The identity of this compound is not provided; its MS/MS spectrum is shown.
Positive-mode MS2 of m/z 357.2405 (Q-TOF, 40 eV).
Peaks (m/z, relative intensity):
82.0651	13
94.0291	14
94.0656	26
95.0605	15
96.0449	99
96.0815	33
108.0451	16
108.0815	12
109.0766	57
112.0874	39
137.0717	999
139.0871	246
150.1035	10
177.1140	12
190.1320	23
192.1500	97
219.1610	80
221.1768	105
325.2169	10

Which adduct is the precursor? [M+H]+
Proposed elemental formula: C19H28N6O
What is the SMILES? COc1ncc(CN2CC(c3nc(C(C)C)n[nH]3)C(C3CC3)C2)c(C)n1
